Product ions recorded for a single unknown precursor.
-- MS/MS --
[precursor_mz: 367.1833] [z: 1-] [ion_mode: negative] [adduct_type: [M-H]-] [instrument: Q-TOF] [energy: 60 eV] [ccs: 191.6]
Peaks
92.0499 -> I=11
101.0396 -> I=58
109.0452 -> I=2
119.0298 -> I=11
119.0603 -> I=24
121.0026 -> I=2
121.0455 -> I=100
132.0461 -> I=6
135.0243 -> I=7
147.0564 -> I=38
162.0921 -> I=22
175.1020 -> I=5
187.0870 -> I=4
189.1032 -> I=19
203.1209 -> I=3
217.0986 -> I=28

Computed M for [M-H]-: 367.1833 + 1.0073 = 368.1906
formula_candidates=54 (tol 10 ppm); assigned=C22H25FN2O2; error=+1.5 ppm; rdbe=11
Interpretation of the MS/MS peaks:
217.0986 C12H13N2O2-, loss of C10H11F
189.1032 C11H13N2O-, loss of C11H11FO
162.0921 C10H12NO-, loss of C12H12FNO
147.0564 C8H7N2O-, loss of C14H17FO
121.0455 C8H6F-, loss of C14H18N2O2
119.0603 C7H7N2-, loss of C15H17FO2
119.0298 C8H4F-, loss of C14H20N2O2
101.0396 C8H5-, loss of C14H19FN2O2
92.0499 C6H6N-, loss of C16H18FNO2
The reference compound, CC(C)C(=O)Nc1cccc(CNC(=O)C2(c3cccc(F)c3)CCC2)c1, has the formula C22H25FN2O2.
